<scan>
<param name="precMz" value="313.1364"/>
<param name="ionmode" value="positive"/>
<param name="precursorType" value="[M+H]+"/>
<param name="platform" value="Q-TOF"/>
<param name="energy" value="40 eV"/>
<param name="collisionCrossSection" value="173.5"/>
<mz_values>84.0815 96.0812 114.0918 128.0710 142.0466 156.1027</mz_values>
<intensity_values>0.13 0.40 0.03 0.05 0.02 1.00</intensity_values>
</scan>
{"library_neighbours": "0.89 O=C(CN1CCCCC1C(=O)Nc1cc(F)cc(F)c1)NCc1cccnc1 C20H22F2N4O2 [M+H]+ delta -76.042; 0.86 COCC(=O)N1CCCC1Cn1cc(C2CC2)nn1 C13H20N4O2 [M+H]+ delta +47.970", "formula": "C15H18F2N2O3", "fragments": "156.1027 C8H14NO2+; 96.0812 C6H10N+; 84.0815 C5H10N+", "diagnostic_ions": "84.0815 = tetrahydropyridinium (piperidine type)", "smiles": "O=C(O)CCN1CCCCC1C(=O)Nc1cc(F)cc(F)c1"}
